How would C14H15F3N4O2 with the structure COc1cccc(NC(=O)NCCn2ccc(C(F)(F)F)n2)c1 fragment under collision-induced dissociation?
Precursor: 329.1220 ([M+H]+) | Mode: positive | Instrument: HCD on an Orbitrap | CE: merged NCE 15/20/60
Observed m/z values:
weak	42.0339 92.0494 94.0651 135.0318 184.0517
medium	70.0287 143.0415 163.0476 193.0970 204.0578 329.1218
strong	44.0496 109.0522 124.0755 180.0742 206.0535
